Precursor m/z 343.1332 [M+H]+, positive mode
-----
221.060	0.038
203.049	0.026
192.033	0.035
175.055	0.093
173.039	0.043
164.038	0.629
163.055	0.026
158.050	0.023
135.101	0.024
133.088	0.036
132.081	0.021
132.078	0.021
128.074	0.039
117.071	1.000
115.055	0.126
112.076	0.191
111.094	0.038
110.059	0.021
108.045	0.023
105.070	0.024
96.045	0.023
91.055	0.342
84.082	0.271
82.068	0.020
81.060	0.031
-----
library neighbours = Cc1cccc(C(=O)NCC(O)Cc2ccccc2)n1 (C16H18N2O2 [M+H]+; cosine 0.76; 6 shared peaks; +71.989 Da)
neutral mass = 342.1249
candidate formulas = C10H21Cl2FN8 (+2.6 ppm), C15H22N2O5S (+2.9 ppm), C11H22N2O10 (-4.4 ppm), C21H15FN4 (-6.3 ppm), C14H21F3O6 (-9.1 ppm); 73 CHNOPSFCl formulas within 10 ppm
formula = C15H22N2O5S
fragments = 164.038 C5H10NO3S+; 117.071 C9H9+; 112.076 C6H10NO+; 91.055 C7H7+; 84.082 C5H10N+
smiles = O=C(O)C1CCCN(S(=O)(=O)NCC(O)Cc2ccccc2)C1
instrument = Bruker timsTOF Pro 2
collision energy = 40 eV
ccs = 172.7
